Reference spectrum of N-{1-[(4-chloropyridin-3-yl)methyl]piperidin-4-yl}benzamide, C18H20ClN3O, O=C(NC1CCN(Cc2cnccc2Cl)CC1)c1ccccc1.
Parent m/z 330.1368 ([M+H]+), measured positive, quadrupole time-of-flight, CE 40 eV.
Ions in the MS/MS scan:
m/z	Relative (%)
126.0108	100
105.0337	84
173.1077	54
209.0843	38
92.0498	33
77.0388	22
128.0264	21
82.0653	17
90.0338	4
155.0374	4
174.0913	4
188.1071	4
99.0000	3
